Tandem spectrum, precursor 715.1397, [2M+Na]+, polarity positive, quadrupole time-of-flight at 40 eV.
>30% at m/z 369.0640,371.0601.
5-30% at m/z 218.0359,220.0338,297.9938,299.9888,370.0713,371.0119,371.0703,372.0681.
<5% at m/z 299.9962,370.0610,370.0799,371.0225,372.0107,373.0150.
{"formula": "C14H19ClN2O4S", "fragments": "297.9938 C12H9ClNO4S+", "groups": "carboxylic acid; sulfonamide; benzene ring; pyrrolidine; aryl chloride", "smiles": "O=C(O)C(CNS(=O)(=O)N1CCCC1)Cc1ccc(Cl)cc1", "name": "2-[(4-chlorophenyl)methyl]-3-[(pyrrolidine-1-sulfonyl)amino]propanoic acid"}
